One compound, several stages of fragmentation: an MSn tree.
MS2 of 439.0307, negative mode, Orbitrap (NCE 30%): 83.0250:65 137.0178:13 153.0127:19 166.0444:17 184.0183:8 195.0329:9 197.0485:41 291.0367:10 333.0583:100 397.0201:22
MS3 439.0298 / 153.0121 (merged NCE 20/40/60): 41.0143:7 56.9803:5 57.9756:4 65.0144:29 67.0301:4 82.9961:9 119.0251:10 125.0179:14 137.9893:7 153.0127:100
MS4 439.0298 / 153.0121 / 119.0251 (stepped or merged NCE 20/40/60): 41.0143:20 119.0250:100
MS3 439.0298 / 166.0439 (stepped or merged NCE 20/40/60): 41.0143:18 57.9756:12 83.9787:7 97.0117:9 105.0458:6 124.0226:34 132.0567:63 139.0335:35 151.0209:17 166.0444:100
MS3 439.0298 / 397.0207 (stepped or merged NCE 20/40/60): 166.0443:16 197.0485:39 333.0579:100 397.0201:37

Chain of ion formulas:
C17H16ClN4O4S2-, minus C2H2O gives C15H14ClN4O3S2-
- What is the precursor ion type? [M-H]-
- Which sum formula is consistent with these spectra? C17H17ClN4O4S2
- Proposed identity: N-[(2-CHLOROPHENYL)METHYL]-2-[2-METHYL-5-(5-METHYL-1,2,4-OXADIAZOL-3-YL)THIOPHENE-3-SULFONAMIDO]ACETAMIDE
- Structural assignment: Cc1nc(-c2cc(S(=O)(=O)NCC(=O)NCc3ccccc3Cl)c(C)s2)no1
